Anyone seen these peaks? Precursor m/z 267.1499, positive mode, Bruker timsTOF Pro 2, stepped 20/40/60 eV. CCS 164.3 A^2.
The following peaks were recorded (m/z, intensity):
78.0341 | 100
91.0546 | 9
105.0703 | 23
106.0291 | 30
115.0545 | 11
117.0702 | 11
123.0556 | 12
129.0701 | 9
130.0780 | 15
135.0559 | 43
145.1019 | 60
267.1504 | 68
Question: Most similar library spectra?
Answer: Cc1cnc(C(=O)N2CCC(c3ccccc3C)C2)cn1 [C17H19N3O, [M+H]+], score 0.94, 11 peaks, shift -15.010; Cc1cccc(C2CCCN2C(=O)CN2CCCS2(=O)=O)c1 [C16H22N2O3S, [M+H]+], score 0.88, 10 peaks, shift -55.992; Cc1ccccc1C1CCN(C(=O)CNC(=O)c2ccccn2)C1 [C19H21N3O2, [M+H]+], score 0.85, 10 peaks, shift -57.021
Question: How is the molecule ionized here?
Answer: [M+H]+
Question: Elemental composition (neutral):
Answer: C17H18N2O
Question: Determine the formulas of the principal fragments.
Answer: 145.1019 C11H13+, 135.0559 C7H7N2O+, 130.0780 C10H10+, 123.0556 C6H7N2O+, 115.0545 C9H7+, 106.0291 C6H4NO+, 105.0703 C8H9+, 78.0341 C5H4N+
Question: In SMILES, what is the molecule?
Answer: C1C(c2ccccc2C)CCN1C(=O)c1ccccn1
